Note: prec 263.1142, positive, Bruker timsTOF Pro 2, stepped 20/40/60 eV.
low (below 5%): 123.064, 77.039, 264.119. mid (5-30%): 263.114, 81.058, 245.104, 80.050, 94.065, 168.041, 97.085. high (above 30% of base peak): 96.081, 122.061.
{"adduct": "[M+H]+", "neutral_mass": "262.1066", "formula": "C12H14N4O3", "fragments": "245.104 C12H13N4O2+, 168.041 C6H6N3O3+, 122.061 C7H8NO+, 96.081 C6H10N+, 94.065 C6H8N+, 81.058 C5H7N+, 80.050 C5H6N+", "neutral_losses": "H2O (water) to 245.104", "groups": "carboxylic acid; amide; pyrazole", "smiles": "C(=O)(O)Cn1ccc(NC(=O)c2ccc(C)n2C)n1", "name": "2-[3-(1,5-dimethyl-1H-pyrrole-2-amido)-1H-pyrazol-1-yl]acetic acid"}
